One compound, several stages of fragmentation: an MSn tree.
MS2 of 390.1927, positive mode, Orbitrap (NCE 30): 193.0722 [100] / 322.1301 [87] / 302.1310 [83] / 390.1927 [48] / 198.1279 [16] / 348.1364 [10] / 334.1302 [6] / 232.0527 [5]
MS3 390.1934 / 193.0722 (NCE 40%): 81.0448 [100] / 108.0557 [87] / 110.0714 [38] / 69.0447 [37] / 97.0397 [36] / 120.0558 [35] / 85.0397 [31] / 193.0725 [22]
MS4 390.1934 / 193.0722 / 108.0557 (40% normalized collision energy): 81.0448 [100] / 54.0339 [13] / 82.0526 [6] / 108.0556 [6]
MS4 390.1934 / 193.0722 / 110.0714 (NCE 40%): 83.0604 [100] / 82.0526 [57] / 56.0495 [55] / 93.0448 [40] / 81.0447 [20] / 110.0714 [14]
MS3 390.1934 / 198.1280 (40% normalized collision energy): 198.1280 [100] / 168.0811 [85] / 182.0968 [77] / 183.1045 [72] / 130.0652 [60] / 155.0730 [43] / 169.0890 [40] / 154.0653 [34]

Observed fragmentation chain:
C22H24N5O2+, minus C14H15N gives C8H9N4O2+, minus C3H3NO2 gives C5H6N3+
C22H24N5O2+, minus C14H15N gives C8H9N4O2+, minus C3HNO2 gives C5H8N3+
C22H24N5O2+, minus C8H8N4O2 gives C14H16N+
ADDUCT	[M+H]+
FORMULA	C22H23N5O2
CLASS	Indoles and derivatives / Pyrroloindoles
SMILES	C=CC(C)(C)C12CC3C(=O)NC(=Cc4cnc[nH]4)C(=O)N3C1Nc1ccccc12
NAME	Roquefortine C
MAIN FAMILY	Trichocomaceae
